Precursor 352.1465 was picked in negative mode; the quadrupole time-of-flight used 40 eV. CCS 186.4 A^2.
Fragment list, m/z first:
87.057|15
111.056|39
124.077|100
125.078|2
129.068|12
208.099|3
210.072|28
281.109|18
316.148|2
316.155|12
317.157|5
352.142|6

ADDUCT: [M-H]-
FORMULA: C20H20FN3O2
GROUPS: amide; benzene ring; indole; aryl fluoride
SMILES: NC(=O)CCNC(=O)CCc1c(-c2ccccc2)[nH]c2ccc(F)cc12
